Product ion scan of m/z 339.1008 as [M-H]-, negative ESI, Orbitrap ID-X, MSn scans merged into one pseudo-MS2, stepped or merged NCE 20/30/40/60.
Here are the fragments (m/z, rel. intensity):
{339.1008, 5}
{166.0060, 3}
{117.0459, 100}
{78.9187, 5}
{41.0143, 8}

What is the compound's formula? C18H17ClN4O. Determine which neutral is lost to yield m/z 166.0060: C10H11N3. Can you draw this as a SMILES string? O=C(NCc1ccc(Cl)cc1)N1CC(n2cnc3ccccc32)C1.
